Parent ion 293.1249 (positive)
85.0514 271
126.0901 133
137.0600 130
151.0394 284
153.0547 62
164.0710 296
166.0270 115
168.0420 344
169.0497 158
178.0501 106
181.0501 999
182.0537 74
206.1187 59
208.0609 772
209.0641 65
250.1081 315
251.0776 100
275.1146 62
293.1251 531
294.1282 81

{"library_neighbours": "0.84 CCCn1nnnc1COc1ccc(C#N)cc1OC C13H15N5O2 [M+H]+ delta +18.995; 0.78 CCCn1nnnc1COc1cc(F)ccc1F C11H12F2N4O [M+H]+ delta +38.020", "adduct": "[M+H]+", "neutral_mass": "292.1172", "formula": "C13H16N4O4", "rdbe": "8", "smiles": "CCCn1nnnc1COc1ccc(C(=O)O)cc1OC", "instrument": "Bruker timsTOF Pro 2", "collision_energy": "20 eV", "ccs": "169.0"}
